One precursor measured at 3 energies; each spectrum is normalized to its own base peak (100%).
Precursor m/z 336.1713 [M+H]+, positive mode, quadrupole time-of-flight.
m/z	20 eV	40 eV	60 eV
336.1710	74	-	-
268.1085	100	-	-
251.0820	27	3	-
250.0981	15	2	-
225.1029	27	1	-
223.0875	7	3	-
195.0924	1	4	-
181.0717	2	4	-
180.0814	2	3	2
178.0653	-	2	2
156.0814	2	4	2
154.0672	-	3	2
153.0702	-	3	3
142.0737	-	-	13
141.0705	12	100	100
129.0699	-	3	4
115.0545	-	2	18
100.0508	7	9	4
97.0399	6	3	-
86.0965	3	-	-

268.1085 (C15H14N3O2+) rules the low-energy spectrum, and 141.0705 (C11H9+) rules the high-energy one.
Question: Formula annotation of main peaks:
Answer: 268.1085 C15H14N3O2+, 251.0820 C15H11N2O2+, 250.0981 C15H12N3O+, 225.1029 C14H13N2O+, 141.0705 C11H9+
Question: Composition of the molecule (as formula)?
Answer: C20H21N3O2
Question: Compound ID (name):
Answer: N-cyclopentyl-2-{5-[(naphthalen-1-yl)methyl]-1,2,4-oxadiazol-3-yl}acetamide
Question: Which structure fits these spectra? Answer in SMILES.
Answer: O=C(Cc1noc(Cc2cccc3ccccc23)n1)NC1CCCC1
